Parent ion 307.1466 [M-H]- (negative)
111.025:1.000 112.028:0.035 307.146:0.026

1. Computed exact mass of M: 308.1536
2. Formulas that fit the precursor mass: C16H21FN2O3 (+0.8 ppm), C16H21F5 (-8.0 ppm), C24H20 (-8.5 ppm); 26 CHNOPSFCl formulas within 10 ppm
3. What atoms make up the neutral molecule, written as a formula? C16H21FN2O3
4. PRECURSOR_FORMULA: C16H20FN2O3-
5. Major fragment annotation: 111.025 C6H4FO-
6. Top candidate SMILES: CC(=O)N1CCC(NC(=O)CCOc2ccc(F)cc2)CC1
7. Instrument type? Bruker timsTOF Pro 2
8. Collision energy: 20 eV
9. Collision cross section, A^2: 178.9
